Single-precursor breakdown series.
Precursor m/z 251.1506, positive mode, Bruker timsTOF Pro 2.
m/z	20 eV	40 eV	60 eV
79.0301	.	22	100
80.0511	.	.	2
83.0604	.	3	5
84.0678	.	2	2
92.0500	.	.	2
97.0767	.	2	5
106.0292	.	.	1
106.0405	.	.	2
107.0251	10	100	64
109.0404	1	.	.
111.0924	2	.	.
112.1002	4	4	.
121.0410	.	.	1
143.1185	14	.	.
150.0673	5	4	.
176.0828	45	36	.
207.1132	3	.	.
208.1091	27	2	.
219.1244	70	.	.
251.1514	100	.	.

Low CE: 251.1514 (C12H19N4O2+) most intense. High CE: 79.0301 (C4H3N2+) most intense.
{"adduct": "[M+H]+", "fragments": "219.1244 C11H15N4O+; 208.1091 C10H14N3O2+; 176.0828 C9H10N3O+; 143.1185 C7H15N2O+; 107.0251 C5H3N2O+; 79.0301 C4H3N2+", "formula": "C12H18N4O2", "smiles": "COCCN1CCN(C(=O)c2cncnc2)CC1"}
